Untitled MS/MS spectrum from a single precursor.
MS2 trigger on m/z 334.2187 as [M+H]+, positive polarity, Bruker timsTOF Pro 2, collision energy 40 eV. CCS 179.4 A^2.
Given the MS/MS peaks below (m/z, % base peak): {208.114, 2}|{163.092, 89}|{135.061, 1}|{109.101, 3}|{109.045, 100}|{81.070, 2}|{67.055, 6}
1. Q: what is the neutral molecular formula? C20H28FNO2
2. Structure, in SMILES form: O=C(NCC1CCCC(CO)C1)C1(c2ccccc2F)CCCC1
